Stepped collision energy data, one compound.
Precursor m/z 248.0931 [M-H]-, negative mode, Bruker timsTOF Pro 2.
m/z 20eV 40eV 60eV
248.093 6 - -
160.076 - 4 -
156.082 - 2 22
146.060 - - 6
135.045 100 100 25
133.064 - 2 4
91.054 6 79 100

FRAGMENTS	156.082 C11H10N-; 91.054 C7H7-
FORMULA	C13H15NO4
SMILES	Cc1cccc(C(=O)N2CCOCC2C(=O)O)c1
NAME	4-(3-methylbenzoyl)morpholine-3-carboxylic acid
